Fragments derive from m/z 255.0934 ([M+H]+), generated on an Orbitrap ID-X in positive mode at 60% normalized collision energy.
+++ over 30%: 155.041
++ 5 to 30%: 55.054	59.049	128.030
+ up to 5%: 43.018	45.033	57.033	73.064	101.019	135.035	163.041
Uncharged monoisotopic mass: 254.0867. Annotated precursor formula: C12H13F2N2O2+. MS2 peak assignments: 155.041 C7H5F2N2+; 59.049 C3H7O+; 55.054 C4H7+. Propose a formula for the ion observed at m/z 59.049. C3H7O+. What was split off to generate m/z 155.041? C5H8O2. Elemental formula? C12H12F2N2O2. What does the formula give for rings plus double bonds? 7. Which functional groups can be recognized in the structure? carboxylic acid; benzene ring; imidazole; aryl fluoride. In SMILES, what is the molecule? c12cc(F)c(F)cc1ncn2C(C(=O)O)C(C)C.
